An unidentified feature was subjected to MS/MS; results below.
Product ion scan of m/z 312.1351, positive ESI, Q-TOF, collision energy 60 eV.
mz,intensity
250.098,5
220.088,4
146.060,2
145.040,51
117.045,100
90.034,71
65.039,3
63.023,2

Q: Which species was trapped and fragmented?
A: [M+H]+
Q: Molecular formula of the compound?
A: C17H17N3O3
Q: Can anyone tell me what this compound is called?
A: N-(4,5-dimethoxy-2-methylphenyl)imidazo[1,2-a]pyridine-2-carboxamide
Q: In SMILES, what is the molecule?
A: COc1cc(C)c(NC(=O)c2cn3ccccc3n2)cc1OC
